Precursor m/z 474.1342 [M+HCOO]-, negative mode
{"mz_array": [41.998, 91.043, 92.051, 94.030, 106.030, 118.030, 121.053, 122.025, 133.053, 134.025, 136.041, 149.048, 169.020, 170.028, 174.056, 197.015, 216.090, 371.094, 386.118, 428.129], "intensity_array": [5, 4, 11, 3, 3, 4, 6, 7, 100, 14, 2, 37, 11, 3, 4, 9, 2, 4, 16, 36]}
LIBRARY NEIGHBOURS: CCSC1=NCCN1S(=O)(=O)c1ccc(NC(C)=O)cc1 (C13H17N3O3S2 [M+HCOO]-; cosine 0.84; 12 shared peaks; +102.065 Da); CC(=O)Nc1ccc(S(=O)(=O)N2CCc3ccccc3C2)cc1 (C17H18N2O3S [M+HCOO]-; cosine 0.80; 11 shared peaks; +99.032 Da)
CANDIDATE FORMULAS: C21H23N3O5S (+0.4 ppm), C21H20F5NO3 (-0.8 ppm), C14H27ClF3NO8 (-4.0 ppm), C21H26ClF2NO2S (+4.5 ppm); 99 CHNOPSFCl formulas within 5 ppm
FORMULA: C21H23N3O5S
PRECURSOR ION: C22H24N3O7S-
FRAGMENTS: 428.129 C21H22N3O5S-; 386.118 C19H20N3O4S-; 169.020 C7H7NO2S-; 149.048 C8H7NO2-; 133.053 C8H7NO-
GROUPS: amide; lactam; methoxy; sulfonamide; benzene ring; pyrrolidine
SMILES: COc1ccc2c(c1)C1(CCN(S(=O)(=O)c3ccc(NC(C)=O)cc3)C1)C(=O)N2C
NAME: N-[4-({5-METHOXY-1-METHYL-2-OXO-1,2-DIHYDROSPIRO[INDOLE-3,3'-PYRROLIDIN]-1'-YL}SULFONYL)PHENYL]ACETAMIDE
INSTRUMENT: Orbitrap ID-X, MSn scans merged into one pseudo-MS2
COLLISION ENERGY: stepped or merged NCE 15/20/40/60
